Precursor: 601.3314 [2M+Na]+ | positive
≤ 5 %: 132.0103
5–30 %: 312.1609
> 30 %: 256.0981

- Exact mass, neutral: 289.1712
- Which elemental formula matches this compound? C14H27NO3S
- What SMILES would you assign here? S(=O)(=O)(CCNC(=O)CC1CCCCC1)C(C)(C)C
- Which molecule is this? 2-cyclohexyl-N-[2-(2-methylpropane-2-sulfonyl)ethyl]acetamide
- MS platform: Bruker timsTOF Pro 2
- Collision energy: 60 eV
- Collision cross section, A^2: 242.0
